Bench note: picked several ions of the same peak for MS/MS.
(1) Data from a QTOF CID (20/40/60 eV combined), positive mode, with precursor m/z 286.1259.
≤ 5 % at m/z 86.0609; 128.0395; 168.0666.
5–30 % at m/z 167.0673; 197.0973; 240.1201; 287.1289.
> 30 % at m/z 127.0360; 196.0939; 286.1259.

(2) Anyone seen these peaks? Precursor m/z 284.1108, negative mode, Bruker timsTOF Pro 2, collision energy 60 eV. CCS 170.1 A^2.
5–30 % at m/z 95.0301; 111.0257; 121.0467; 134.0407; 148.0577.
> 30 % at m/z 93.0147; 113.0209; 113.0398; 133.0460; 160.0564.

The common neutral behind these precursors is 285.1186 from 286.1259 as [M+H]+; 285.1181 from 284.1108 as [M-H]-.
Q: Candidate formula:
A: C14H17F2NO3
Q: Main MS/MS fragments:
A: from the [M-H]- precursor, 160.0564 C10H7FN-; 133.0460 C9H6F-; 113.0398 C9H5-; 113.0209 C6H3F2-; 93.0147 C6H2F-
Q: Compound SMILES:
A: CC(O)(CN1CCC(c2c(F)cccc2F)C1)C(=O)O
